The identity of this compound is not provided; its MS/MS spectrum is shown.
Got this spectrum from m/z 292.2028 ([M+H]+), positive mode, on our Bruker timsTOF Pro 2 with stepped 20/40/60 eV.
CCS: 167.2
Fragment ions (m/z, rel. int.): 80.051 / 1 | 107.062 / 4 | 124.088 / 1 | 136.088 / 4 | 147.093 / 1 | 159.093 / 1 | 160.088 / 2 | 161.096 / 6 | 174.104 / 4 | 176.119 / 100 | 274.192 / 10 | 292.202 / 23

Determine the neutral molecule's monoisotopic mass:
291.1947
What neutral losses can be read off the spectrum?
H2O (water) to 274.192
What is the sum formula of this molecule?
C16H25N3O2
Tentative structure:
Cc1cnc(N2CCCC2C2COCCC2(C)O)nc1C
